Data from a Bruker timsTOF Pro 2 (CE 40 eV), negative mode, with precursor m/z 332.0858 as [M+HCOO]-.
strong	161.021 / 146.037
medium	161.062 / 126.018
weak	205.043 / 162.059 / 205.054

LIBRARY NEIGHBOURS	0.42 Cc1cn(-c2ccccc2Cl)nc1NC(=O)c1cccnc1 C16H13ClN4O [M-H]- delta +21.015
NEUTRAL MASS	287.0882
FORMULA	C12H12F3N3O2
FRAGMENTS	161.021 C7H4F3O-
NAME	1-(4H-1,2,4-triazol-4-yl)-3-[3-(trifluoromethyl)phenoxy]propan-2-ol
SMILES	OC(COc1cccc(C(F)(F)F)c1)Cn1cnnc1
